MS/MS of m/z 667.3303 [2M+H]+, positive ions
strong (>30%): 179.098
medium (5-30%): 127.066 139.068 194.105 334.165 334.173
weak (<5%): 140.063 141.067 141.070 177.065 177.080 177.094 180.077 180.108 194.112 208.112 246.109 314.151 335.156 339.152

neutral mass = 333.1601
formula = C16H20FN5O2
smiles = Cc1cnc(NC2CCN(c3cc(=O)n(C)c(=O)n3C)C2)c(F)c1
instrument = Bruker timsTOF Pro 2
collision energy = 60 eV
